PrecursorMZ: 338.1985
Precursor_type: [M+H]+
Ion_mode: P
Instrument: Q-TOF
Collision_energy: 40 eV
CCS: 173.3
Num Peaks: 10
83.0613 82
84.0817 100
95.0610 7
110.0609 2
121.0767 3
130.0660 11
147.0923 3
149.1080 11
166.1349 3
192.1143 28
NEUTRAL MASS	337.1903
FRAGMENTS	192.1143 C10H14N3O+; 84.0817 C5H10N+; 83.0613 C4H7N2+
DIAGNOSTIC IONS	84.0817 = tetrahydropyridinium (piperidine type)
FORMULA	C19H23N5O
RDBE	11
SMILES	Cn1nccc1C1CCCCN1C(=O)NCCc1cccc(C#N)c1
